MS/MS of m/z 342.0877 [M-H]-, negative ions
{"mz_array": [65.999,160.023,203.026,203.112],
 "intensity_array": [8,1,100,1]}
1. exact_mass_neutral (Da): 343.0944
2. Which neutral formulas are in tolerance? C15H13F4N3O2 (+1.7 ppm), C9H15F2N5O7 (+3.0 ppm), C10H20ClFN5O3P (-7.7 ppm), C8H18F4N3O5P (+8.6 ppm); 84 CHNOPSFCl formulas within 10 ppm
3. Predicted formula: C15H13F4N3O2
4. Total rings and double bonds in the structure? 9
5. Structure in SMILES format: O=C(Cc1nc2cc(F)ccc2c(=O)[nH]1)N(CC(F)(F)F)C1CC1
6. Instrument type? Bruker timsTOF Pro 2
7. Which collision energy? 40 eV
8. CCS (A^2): 173.8
